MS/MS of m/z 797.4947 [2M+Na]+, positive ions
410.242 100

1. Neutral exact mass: 387.2522
2. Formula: C22H33N3O3
3. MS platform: Bruker timsTOF Pro 2
4. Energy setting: 60 eV
5. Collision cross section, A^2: 291.2
